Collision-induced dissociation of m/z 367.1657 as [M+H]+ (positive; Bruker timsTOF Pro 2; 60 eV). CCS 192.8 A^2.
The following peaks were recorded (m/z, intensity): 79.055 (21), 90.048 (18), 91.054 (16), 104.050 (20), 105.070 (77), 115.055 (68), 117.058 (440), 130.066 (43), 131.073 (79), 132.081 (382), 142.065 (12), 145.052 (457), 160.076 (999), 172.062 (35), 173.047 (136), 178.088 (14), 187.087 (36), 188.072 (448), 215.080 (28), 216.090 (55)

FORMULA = C21H22N2O4
GROUPS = amide, lactam, methoxy, benzene ring
SMILES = COc1ccc2c(c1)OCCN(C(=O)c1ccc3c(c1)NC(=O)C3(C)C)C2
